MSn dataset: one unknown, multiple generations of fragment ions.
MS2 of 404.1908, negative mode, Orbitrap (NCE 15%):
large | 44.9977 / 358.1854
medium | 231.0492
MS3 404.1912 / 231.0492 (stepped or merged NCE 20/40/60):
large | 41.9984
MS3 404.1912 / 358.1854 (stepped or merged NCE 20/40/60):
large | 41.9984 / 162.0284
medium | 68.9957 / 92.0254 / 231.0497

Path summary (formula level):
C17H25F3N5O3-, minus CH2O2 gives C16H23F3N5O-
1. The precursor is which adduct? [M+HCOO]-
2. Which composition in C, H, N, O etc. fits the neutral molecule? C16H24F3N5O
3. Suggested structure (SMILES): CC1(C)CCCN(C(=O)NCCNc2nccc(C(F)(F)F)n2)CC1
